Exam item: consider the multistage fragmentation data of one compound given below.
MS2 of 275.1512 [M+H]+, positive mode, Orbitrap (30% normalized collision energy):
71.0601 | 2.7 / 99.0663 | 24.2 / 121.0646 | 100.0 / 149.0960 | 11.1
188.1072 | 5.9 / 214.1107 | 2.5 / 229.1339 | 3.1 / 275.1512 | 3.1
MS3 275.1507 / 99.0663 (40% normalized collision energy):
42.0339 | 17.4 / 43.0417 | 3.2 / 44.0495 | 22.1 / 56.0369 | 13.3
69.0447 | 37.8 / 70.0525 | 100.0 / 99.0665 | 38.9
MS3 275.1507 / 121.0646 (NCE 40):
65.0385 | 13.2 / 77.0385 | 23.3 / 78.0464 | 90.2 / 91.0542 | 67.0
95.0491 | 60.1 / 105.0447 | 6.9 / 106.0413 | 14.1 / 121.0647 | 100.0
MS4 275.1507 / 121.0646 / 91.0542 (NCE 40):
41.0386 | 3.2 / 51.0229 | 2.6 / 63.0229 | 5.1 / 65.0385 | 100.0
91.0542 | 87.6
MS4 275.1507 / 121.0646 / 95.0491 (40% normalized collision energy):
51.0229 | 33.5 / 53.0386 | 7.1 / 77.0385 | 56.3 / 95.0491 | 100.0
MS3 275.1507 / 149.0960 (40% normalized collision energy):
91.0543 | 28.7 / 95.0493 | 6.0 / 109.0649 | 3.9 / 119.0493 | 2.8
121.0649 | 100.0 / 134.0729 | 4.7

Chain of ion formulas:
C14H19N4O2+, minus C11H12O2 gives C3H7N4+
C14H19N4O2+, minus C6H10N4O gives C8H9O+, minus CH2O gives C7H7+
C14H19N4O2+, minus C6H10N4O gives C8H9O+, minus C2H2 gives C6H7O+
C14H19N4O2+, minus C4H6N4O gives C10H13O+
Which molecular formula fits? C14H18N4O2
SMILES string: COc1ccc(CC(C)C(=O)Nc2cn(C)nn2)cc1
